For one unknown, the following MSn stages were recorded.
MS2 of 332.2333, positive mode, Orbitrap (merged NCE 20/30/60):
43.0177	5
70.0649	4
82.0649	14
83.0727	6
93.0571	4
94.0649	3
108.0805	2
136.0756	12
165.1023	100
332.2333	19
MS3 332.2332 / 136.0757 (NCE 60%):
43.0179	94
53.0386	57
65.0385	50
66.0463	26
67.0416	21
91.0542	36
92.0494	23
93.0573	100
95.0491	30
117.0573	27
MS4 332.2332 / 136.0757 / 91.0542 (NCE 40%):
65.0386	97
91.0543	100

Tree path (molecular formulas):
C19H30N3O2+, minus C11H20N2O gives C8H10NO+, minus CH3NO gives C7H7+
{"adduct": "[M+H]+", "formula": "C19H29N3O2", "smiles": "Cc1cc(C2CCCN2CC(=O)N2CCCC3CCCCC32)no1"}
